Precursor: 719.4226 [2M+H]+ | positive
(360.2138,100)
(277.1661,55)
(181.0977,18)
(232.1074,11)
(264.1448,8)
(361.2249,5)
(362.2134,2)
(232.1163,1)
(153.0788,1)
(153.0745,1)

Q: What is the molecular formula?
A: C17H25N7O2
Q: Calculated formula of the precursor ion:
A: C34H51N14O4+
Q: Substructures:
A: amide, lactam, pyrazole
Q: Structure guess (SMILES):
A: CCN1C(=O)CC(C(=O)NCCn2cnnc2C)C1c1cnn(C)c1C
Q: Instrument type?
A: Bruker timsTOF Pro 2
Q: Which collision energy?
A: 40 eV
Q: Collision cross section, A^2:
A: 267.7
